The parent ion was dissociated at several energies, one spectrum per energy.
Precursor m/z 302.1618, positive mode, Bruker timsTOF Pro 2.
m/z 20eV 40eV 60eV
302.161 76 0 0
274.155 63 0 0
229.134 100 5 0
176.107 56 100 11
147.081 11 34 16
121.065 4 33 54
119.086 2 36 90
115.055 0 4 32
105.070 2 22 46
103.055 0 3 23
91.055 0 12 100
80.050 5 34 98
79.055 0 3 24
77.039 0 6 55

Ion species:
[M+H]+
Annotated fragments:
176.107 C11H14NO+; 147.081 C10H11O+; 121.065 C8H9O+; 119.086 C9H11+; 115.055 C9H7+; 105.070 C8H9+; 103.055 C8H7+; 91.055 C7H7+
Molecular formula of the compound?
C15H19N5O2
Candidate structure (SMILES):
Cc1ccc2c(c1)CN(Cc1cn(CC(N)=O)nn1)CCO2
